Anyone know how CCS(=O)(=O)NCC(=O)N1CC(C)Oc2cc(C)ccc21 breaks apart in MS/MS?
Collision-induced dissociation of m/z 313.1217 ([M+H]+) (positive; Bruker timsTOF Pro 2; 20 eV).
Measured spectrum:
122.0276|17 163.0995|4 164.1075|100 176.1077|3 217.0978|3 220.1212|7 313.1223|13
